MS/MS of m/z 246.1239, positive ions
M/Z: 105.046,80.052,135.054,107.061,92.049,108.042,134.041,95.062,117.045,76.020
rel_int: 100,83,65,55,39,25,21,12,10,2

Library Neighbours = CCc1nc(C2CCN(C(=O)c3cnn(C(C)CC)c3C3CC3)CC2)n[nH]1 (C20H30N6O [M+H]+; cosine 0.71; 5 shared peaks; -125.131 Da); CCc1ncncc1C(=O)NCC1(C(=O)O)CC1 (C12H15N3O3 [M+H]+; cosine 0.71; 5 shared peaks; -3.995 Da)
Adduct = [M+H]+
Candidate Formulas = C13H15N3O2 (+0.8 ppm), C8H18F3N3S (-3.0 ppm), C10H19ClF3N (+3.3 ppm), C10H16FN3O3 (-3.9 ppm), C7H17F2N3O4 (-8.5 ppm); 10 CHNOPSFCl formulas within 10 ppm
Formula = C13H15N3O2
Precursor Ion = C13H16N3O2+
Fragments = 117.045 C7H5N2+, 107.061 C6H7N2+, 105.046 C6H5N2+
Smiles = NC(=O)c1ccc2c(c1)[nH]c(=O)n2C1CCCC1
Instrument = Bruker timsTOF Pro 2
Collision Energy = 60 eV
Ccs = 238.9
